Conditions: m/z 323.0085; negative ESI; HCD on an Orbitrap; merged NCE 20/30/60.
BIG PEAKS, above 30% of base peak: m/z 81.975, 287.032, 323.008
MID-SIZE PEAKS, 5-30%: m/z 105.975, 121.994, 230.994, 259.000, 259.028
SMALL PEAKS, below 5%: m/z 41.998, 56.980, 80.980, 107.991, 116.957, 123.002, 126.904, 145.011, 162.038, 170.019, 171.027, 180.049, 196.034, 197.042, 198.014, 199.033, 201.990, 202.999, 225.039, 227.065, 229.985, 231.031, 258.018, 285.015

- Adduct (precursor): [M-H]-
- Formula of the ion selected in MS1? C14H12ClN2OS2-
- For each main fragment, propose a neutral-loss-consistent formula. 287.032 C14H11N2OS2-; 259.000 C12H7N2OS2-; 121.994 C5H2N2S-; 116.957 C4H2ClS-; 105.975 C5NS-
- Fragment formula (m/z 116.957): C4H2ClS-
- So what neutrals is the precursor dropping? ClH (hydrogen chloride) to 287.032
- Diagnostic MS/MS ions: 41.998 = cyanate
- Predicted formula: C14H13ClN2OS2
- How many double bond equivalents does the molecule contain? 9
- Notes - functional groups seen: amide, thiophene, aryl chloride
- Write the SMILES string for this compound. O=C(NN=Cc1ccc(Cl)s1)c1csc2c1CCCC2
